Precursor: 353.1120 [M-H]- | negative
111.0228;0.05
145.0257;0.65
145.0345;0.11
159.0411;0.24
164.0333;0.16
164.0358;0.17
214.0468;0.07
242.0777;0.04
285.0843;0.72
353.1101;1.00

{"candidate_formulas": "C17H17F3N2O3 (+0.4 ppm), C13H24FN2O4PS (+4.0 ppm), C15H22F3O4P (-4.2 ppm), C13H23ClF4O4 (-8.0 ppm); 91 CHNOPSFCl formulas within 10 ppm", "formula": "C17H17F3N2O3", "fragments": "164.0358 C8H6NO3-; 159.0411 C8H6F3-; 145.0257 C7H4F3-", "smiles": "CC(NC(=O)c1ccco1)C(=O)N(C)Cc1ccc(C(F)(F)F)cc1", "name": "2-[(furan-2-yl)formamido]-N-methyl-N-{[4-(trifluoromethyl)phenyl]methyl}propanamide", "instrument": "Bruker timsTOF Pro 2", "collision_energy": "stepped 20/40/60 eV", "ccs": "177.1"}
